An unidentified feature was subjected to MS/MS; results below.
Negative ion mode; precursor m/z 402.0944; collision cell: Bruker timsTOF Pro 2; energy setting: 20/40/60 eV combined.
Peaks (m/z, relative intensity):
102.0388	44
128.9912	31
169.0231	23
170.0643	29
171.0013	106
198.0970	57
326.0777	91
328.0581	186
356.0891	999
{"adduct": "[M+HCOO]-", "formula": "C17H21ClFNO2S", "smiles": "CCSC1(CNC(=O)C2CCOC2c2ccc(Cl)c(F)c2)CC1", "name": "rac-(2R,3R)-2-(4-chloro-3-fluorophenyl)-N-{[1-(ethylsulfanyl)cyclopropyl]methyl}oxolane-3-carboxamide"}
